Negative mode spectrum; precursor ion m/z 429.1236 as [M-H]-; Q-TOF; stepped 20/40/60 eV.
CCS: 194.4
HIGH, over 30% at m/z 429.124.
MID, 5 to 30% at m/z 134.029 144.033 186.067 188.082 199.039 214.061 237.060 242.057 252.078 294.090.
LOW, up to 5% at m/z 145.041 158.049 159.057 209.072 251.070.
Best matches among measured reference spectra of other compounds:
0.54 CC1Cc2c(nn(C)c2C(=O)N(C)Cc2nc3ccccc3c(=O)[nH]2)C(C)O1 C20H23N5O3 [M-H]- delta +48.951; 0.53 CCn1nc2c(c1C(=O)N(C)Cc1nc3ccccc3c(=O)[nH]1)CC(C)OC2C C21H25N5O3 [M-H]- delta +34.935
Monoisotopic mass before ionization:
430.1311
Best-fit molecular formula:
C20H22N4O5S
Assign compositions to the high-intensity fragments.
294.090 C16H12N3O3-; 252.078 C14H10N3O2-; 214.061 C11H8N3O2-; 188.082 C10H10N3O-; 186.067 C10H8N3O-; 159.057 C9H7N2O-; 145.041 C8H5N2O-; 134.029 C4H8NO2S-
2D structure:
Cc1oc(C(=O)N(C)Cc2nc3ccccc3c(=O)[nH]2)cc1S(=O)(=O)N1CCCC1
